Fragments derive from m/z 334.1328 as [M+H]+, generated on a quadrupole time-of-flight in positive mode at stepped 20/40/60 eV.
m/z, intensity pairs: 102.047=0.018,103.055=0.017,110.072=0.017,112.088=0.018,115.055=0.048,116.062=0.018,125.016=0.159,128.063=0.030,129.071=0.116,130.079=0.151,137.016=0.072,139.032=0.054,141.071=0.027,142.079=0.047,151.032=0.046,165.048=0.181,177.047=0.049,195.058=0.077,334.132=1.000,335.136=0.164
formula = C17H20ClN3O2
smiles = CCn1cc(NC(=O)C2(c3cccc(Cl)c3)CCOCC2)cn1
name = 4-(3-chlorophenyl)-N-(1-ethyl-1H-pyrazol-4-yl)oxane-4-carboxamide
